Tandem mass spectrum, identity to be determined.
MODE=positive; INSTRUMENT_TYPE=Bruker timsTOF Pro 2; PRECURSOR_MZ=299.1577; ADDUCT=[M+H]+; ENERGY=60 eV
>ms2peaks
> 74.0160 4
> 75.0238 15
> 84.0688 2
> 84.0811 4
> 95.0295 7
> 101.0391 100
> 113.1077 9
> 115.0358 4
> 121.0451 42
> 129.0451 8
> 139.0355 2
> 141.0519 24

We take [M+H]+, so the intact neutral weighs 299.1577 - 1.0073 = 298.1504 Da.
There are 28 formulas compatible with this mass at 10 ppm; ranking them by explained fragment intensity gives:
C15H20F2N2O2 +3.8 ppm, 96%
C20H20F2 -9.7 ppm, 90%
C18H19FN2O +7.7 ppm, 87%
C15H23FN2OS -3.7 ppm, 85%
The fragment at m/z 113.1077 argues against C20H20F2, since only C15H20F2N2O2 gives a fit, namely C6H13N2+.
The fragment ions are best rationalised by C15H20F2N2O2 (delta +3.8 ppm, RDBE 6).
Assigned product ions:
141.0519 C8H7F2+, loss of C7H14N2O2
121.0451 C8H6F+, loss of C7H15FN2O2
115.0358 C6H5F2+, loss of C9H16N2O2
113.1077 C6H13N2+, loss of C9H8F2O2
101.0391 C8H5+, loss of C7H16F2N2O2
95.0295 C6H4F+, loss of C9H17FN2O2
84.0811 C5H10N+, loss of C10H11F2NO2
Substructure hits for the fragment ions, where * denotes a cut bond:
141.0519 *C(C)c1ccc(F)cc1F
115.0358 *c1ccc(F)cc1F
Which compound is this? 2-{4-[1-(2,4-difluorophenyl)ethyl]piperazin-1-yl}propanoic acid, C15H20F2N2O2, SMILES CC(C(=O)O)N1CCN(C(C)c2ccc(F)cc2F)CC1.
